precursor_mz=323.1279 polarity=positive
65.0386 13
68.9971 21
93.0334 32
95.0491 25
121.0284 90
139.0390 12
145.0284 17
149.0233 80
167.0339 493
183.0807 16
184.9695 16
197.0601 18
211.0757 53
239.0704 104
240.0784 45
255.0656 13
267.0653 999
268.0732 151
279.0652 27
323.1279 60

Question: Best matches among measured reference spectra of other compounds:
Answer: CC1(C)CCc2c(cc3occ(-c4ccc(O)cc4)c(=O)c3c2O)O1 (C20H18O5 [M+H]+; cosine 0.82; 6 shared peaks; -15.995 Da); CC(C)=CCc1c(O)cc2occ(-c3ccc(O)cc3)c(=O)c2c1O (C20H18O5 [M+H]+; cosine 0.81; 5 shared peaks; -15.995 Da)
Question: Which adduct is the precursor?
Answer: [M+H]+
Question: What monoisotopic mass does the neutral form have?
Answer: 322.1205
Question: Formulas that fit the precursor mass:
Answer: C20H18O4 (+0.4 ppm), C12H19F5O4 (+0.8 ppm), C10H16F2N6O4 (+1.6 ppm), C13H15F5N4 (-3.3 ppm), C14H19N4O3P (+3.6 ppm); 28 CHNOPSFCl formulas within 5 ppm
Question: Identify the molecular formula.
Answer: C20H18O4
Question: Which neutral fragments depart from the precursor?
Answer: C4H8 (butene) to 267.0653
Question: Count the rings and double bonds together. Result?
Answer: 12
Question: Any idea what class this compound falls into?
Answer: Flavones
Question: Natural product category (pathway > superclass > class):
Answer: Shikimates and Phenylpropanoids > Flavonoids
Question: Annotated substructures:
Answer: phenol; benzene ring; prenyl
Question: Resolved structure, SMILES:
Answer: c1(CC=C(C)C)cc2c(=O)cc(-c3ccc(O)cc3)oc2cc1O
Question: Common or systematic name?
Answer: Licoflavone A
Question: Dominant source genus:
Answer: Glycyrrhiza
Question: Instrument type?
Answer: Orbitrap ID-X
Question: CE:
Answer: 45% (normalized)
